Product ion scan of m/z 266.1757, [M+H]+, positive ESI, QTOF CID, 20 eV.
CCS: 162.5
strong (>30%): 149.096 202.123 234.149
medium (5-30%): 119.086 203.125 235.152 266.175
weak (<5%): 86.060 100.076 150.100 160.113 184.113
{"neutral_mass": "265.1678", "candidate_formulas": "C15H23NO3 (+2.4 ppm), C9H24N5O2P (+6.3 ppm), C13H20FN5 (-7.0 ppm); 8 CHNOPSFCl formulas within 10 ppm", "formula": "C15H23NO3", "fragments": "234.149 C14H20NO2+; 202.123 C13H16NO+; 149.096 C10H13O+", "diagnostic_ions": "100.076 = methylene-morpholinium", "groups": "methoxy; tertiary amine; benzene ring; morpholine", "name": "4-(2,2-dimethoxyethyl)-2-(2-methylphenyl)morpholine", "smiles": "COC(CN1CCOC(c2ccccc2C)C1)OC"}
